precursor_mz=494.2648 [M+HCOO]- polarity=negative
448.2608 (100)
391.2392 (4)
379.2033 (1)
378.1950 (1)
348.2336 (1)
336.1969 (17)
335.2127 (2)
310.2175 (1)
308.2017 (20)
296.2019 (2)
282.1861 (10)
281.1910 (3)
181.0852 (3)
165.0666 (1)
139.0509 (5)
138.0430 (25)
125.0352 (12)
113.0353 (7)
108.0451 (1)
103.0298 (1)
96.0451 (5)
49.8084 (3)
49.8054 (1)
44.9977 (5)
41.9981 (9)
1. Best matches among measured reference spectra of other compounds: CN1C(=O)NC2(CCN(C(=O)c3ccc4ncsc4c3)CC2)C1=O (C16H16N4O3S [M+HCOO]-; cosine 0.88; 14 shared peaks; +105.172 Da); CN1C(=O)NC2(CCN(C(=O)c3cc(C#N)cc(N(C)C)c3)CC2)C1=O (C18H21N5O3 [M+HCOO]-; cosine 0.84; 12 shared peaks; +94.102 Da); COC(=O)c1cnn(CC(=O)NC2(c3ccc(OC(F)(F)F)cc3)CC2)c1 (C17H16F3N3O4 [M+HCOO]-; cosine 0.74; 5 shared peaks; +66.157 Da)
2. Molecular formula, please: C27H35N3O3
3. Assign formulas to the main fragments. 448.2608 C27H34N3O3-; 308.2017 C21H26NO-; 138.0430 C6H6N2O2-
4. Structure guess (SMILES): N1(C(=O)C23CC4CC(C2)CC(c2ccc(C)c(C)c2)(C4)C3)CCC2(CC1)NC(=O)N(C)C2=O
5. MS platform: Orbitrap ID-X
6. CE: merged NCE 15/20/60
